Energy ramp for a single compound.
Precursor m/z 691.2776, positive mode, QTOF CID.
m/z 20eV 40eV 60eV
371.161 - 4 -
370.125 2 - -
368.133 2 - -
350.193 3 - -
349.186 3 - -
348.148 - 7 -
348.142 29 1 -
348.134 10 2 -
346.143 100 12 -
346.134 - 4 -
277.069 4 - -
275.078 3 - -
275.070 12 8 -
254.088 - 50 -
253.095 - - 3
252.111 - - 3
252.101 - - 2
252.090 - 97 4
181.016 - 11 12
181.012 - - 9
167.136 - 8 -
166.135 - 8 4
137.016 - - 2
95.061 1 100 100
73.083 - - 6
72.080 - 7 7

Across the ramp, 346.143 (C17H21ClN5O+) is the base peak at the low end and 95.061 (C5H7N2+) at the high end.
ADDUCT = [2M+H]+
FORMULA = C17H20ClN5O
SMILES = CCCN(Cc1nnc(-c2ccccc2Cl)o1)Cc1c[nH]nc1C
NAME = {[5-(2-chlorophenyl)-1,3,4-oxadiazol-2-yl]methyl}[(3-methyl-1H-pyrazol-4-yl)methyl]propylamine
